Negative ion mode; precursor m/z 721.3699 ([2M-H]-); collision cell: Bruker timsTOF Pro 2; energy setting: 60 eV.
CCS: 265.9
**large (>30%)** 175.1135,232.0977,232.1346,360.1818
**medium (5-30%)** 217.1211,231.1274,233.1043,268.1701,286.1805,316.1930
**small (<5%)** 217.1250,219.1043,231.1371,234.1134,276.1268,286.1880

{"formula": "C20H27NO5", "smiles": "O=C(O)CN(C(=O)c1cccc(OC2CCCCC2)c1)C1CCOCC1"}
